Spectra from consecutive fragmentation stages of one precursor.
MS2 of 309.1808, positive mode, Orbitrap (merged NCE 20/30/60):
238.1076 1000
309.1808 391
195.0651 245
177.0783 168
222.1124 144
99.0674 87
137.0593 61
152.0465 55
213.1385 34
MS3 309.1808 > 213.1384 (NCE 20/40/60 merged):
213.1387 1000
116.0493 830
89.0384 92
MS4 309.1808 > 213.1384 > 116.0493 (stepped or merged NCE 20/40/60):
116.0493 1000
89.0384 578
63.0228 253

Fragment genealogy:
C16H25N2O4+ -(C2H8O4)-> C14H17N2+
What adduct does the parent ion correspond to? [M+H]+. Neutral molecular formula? C16H24N2O4. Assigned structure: COc1cc(C(=O)NCCN2CCCC2)cc(OC)c1OC.
